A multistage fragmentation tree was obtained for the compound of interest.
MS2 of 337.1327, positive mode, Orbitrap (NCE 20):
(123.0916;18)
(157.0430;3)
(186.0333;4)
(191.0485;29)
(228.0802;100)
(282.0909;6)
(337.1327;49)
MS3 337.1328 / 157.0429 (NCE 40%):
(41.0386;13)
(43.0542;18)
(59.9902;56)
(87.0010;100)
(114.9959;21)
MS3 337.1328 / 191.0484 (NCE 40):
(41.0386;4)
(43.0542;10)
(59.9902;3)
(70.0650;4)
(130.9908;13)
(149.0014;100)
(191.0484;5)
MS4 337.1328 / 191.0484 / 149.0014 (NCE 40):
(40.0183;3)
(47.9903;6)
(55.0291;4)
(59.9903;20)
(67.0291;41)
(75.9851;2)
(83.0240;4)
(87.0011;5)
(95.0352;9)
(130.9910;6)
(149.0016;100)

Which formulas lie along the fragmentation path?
C15H21N4O3S+, minus C9H12N2O2 gives C6H9N2OS+
Adduct: [M+H]+
Formula: C15H20N4O3S
Smiles: Cc1cc(OC2CN(S(=O)(=O)c3cn(C(C)C)cn3)C2)ccn1
